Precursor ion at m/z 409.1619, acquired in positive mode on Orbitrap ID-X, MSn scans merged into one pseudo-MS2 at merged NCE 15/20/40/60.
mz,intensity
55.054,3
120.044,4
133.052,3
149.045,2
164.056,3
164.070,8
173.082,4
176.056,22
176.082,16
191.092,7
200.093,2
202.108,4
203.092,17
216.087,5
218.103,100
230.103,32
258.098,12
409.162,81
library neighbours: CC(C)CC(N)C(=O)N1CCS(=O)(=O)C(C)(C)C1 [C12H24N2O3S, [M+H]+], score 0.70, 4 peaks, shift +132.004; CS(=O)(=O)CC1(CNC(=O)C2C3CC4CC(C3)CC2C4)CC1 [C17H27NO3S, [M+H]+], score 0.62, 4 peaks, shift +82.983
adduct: [M+H]+
formula: C20H20N6O4
fragments: 230.103 C11H12N5O+; 218.103 C10H12N5O+; 176.056 C7H6N5O+
smiles: COC(=O)c1ccc(NC(=O)Cn2cnc3nc(N4CCCC4)ncc3c2=O)cc1
